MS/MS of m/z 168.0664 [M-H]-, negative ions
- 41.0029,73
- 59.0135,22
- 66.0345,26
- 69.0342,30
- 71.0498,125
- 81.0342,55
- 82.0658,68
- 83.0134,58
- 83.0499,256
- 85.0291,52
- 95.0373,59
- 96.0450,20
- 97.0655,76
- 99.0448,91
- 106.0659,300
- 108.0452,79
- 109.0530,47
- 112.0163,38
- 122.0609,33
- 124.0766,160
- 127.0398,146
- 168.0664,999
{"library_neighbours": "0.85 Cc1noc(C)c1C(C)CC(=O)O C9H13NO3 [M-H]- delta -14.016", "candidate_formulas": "C6H13F2NS (0.0 ppm), C8H11NO3 (-1.3 ppm)", "formula": "C8H11NO3", "fragments": "124.0766 C7H10NO-, 109.0530 C6H7NO-, 108.0452 C6H6NO-, 106.0659 C7H8N-, 95.0373 C5H5NO-, 82.0658 C5H8N-, 81.0342 C5H5O-, 41.0029 C2HO-", "neutral_losses": "CO2 (carbon dioxide) to 124.0766, C2H4O2 (acetic acid) to 108.0452", "smiles": "O=C(O)CCc1c(C)noc1C", "instrument": "Orbitrap ID-X", "collision_energy": "NCE 20"}
